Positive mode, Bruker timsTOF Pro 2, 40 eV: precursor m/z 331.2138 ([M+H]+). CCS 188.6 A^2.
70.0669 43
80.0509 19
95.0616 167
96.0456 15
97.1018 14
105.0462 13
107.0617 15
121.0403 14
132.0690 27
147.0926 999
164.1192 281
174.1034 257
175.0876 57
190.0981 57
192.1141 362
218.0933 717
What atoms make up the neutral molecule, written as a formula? C18H26N4O2. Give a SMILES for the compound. CC1CCCC(NC(=O)NC2CCCN(c3cccnc3)C2=O)C1.
